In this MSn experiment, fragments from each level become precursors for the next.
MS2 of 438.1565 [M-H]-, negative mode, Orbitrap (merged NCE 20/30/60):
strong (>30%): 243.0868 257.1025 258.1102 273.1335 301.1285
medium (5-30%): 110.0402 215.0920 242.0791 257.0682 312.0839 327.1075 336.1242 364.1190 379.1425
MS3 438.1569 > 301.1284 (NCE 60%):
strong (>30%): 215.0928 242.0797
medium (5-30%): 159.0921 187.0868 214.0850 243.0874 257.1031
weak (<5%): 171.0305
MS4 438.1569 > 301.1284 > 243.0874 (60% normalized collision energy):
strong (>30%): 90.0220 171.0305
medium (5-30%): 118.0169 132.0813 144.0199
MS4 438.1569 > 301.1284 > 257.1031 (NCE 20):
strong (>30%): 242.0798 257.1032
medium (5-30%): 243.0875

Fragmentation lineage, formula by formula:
C22H21FN5O4- -(C7H4FNO)-> C15H17N4O3- -(C3H6O)-> C12H11N4O2-
C22H21FN5O4- -(C7H4FNO)-> C15H17N4O3- -(C2H4O)-> C13H13N4O2-
Q: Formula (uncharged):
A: C22H22FN5O4
Q: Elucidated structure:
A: CCCc1nc2c3cc(OC)c(OC)cc3n(CC(=O)Nc3ccc(F)cc3)c(=O)n2n1
